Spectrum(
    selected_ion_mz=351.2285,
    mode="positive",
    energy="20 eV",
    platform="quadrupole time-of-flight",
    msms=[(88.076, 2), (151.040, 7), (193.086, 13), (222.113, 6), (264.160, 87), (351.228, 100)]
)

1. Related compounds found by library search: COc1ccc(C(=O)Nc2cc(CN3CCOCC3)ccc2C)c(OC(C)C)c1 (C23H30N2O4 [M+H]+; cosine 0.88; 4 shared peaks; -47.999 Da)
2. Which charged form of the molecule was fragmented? [M+H]+
3. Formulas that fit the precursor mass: C19H36ClFS (+0.6 ppm), C12H27F5N6 (-1.5 ppm), C19H30N2O4 (+1.9 ppm); 26 CHNOPSFCl formulas within 10 ppm
4. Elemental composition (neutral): C19H30N2O4
5. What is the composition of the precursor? C19H31N2O4+
6. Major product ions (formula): 264.160 C15H22NO3+, 222.113 C12H16NO3+, 193.086 C11H13O3+, 151.040 C8H7O3+
7. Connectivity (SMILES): COc1cc(C(=O)NCC(C)(C)N2CCOCC2)ccc1OC(C)C
